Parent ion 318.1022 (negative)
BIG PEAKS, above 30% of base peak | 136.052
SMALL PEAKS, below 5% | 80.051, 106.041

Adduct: [M-H]-
Neutral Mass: 319.1088
Formula: C16H18ClN3O2
Groups: amide; benzene ring; pyrazole; aryl chloride
Smiles: C(=O)(Nc1[nH]nc(C)c1C)c1c(Cl)cccc1OCC1CC1
Instrument: Bruker timsTOF Pro 2
Collision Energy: 60 eV
Ccs: 175.4
